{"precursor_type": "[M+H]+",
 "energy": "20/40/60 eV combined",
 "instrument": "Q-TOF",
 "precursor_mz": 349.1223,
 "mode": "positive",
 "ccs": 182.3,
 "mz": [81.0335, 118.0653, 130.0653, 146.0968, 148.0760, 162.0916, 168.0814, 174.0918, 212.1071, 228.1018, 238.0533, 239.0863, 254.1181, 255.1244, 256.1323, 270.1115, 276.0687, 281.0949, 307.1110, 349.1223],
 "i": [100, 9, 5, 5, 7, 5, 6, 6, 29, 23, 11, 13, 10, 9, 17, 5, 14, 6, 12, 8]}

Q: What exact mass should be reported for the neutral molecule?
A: 348.1144
Q: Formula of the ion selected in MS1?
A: C17H21N2O4S+
Q: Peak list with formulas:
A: 307.1110 C15H19N2O3S+, 276.0687 C14H14NO3S+, 239.0863 C11H15N2O2S+, 238.0533 C11H12NO3S+, 81.0335 C5H5O+
Q: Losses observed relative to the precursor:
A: C2H2O (ketene) to 307.1110
Q: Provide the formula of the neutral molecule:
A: C17H20N2O4S
Q: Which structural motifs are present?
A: amide, sulfonamide, benzene ring, furan
Q: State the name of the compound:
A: 1-acetyl-N-[(furan-3-yl)methyl]-N,2-dimethyl-2,3-dihydro-1H-indole-5-sulfonamide
Q: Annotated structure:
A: CC(=O)N1c2ccc(S(=O)(=O)N(C)Cc3ccoc3)cc2CC1C
